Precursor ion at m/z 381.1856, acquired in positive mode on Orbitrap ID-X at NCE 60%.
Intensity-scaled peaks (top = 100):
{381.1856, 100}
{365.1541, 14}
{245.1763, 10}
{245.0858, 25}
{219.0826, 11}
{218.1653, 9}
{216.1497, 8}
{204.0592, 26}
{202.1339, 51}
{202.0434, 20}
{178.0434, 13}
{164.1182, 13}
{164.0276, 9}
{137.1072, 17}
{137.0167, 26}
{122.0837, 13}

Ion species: [M+H]+. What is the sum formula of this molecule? C20H24N6S. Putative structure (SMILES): CC(C)(C)c1ccc(N2CC3CN(c4nc5cnccc5s4)CC3C2)nn1.
